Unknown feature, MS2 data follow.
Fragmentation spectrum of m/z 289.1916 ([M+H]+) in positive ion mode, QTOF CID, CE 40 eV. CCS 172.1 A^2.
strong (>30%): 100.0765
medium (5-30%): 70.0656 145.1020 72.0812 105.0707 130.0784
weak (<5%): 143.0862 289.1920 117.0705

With [M+H]+ as the ion type, we get M = 289.1916 - 1.0073 = 288.1843.
Neutral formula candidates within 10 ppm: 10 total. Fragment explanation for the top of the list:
C17H24N2O2 +1.9 ppm, 100%
C14H25FN2O3 -2.1 ppm, 78%
C10H21FN8O +7.2 ppm, 99%
C14H28N2O2S -9.8 ppm, 78%
Equal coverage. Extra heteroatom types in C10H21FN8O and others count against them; C17H24N2O2 stands (+1.9 ppm, RDBE 7).
Breaking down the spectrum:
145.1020 C11H13+, loss of C6H12N2O2
130.0784 C10H10+, loss of C7H15N2O2
105.0707 C8H9+, loss of C9H16N2O2
100.0765 C5H10NO+, loss of C12H15NO; methylene-morpholinium
72.0812 C4H10N+, loss of C13H15NO2
70.0656 C4H8N+, loss of C13H17NO2
Which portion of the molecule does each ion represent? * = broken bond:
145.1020 *CC(C*)Cc1ccccc1C
105.0707 *Cc1ccccc1C
100.0765 *C1CN(C)CCO1
72.0812 *CCN(C)C*
Note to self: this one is Cc1ccccc1CC1CN(C(=O)C2CN(C)CCO2)C1, C17H24N2O2.
